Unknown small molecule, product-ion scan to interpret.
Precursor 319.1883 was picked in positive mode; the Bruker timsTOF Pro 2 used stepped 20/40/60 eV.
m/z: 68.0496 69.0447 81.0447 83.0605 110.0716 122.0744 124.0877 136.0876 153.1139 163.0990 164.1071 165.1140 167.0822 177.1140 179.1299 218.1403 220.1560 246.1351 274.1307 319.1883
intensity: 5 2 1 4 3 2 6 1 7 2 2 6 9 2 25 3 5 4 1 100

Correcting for [M+H]+, the parent compound comes out at 319.1883 - 1.0073 = 318.1810 Da.
Accurate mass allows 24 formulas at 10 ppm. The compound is C15H22N6O2 (+1.9 ppm, 8 rings plus double bonds).
Fragment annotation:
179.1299 C9H15N4+, loss of C6H8N2O2
167.0822 C8H11N2O2+, loss of C7H12N4
165.1140 C8H13N4+, loss of C7H10N2O2
153.1139 C7H13N4+, loss of C8H10N2O2
124.0877 C6H10N3+, loss of C9H13N3O2
Solution: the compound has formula C15H22N6O2 and SMILES CCc1nnc(N2CCN3C(=O)N(CC)C(=O)C3C2)nc1CC.
Without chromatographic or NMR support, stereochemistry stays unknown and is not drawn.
